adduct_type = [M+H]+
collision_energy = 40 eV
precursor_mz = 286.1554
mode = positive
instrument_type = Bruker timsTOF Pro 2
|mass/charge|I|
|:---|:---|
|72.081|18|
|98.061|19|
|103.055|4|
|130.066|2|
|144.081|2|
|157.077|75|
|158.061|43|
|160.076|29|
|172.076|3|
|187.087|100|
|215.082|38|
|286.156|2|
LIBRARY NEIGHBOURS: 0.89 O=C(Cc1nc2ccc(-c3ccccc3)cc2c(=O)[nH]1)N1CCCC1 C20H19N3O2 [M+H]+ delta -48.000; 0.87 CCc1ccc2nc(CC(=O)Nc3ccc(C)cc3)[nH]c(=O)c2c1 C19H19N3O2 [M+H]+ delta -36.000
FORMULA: C16H19N3O2
PRECURSOR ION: C16H20N3O2+
FRAGMENTS: 187.087 C11H11N2O+, 158.061 C10H8NO+, 157.077 C10H9N2+
SMILES: CCc1ccc2nc(CC(=O)N3CCCC3)[nH]c(=O)c2c1
